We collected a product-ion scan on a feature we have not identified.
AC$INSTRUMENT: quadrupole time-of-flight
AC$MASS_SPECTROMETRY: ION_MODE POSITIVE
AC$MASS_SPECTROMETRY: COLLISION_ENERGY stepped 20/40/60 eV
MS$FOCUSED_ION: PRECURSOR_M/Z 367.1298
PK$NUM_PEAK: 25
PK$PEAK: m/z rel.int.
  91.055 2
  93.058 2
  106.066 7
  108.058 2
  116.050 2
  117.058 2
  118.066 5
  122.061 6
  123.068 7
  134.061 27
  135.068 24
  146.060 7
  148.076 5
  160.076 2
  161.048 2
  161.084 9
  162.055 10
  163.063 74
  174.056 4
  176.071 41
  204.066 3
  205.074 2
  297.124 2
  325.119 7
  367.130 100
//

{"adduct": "[M+H]+", "formula": "C20H18N2O5", "groups": "ester; lactam; benzene ring", "name": "2-oxo-1,2,3,4-tetrahydroquinolin-6-yl 2-[(2-oxo-1,2,3,4-tetrahydroquinolin-6-yl)oxy]acetate", "smiles": "O=C1CCc2cc(OCC(=O)Oc3ccc4c(c3)CCC(=O)N4)ccc2N1"}
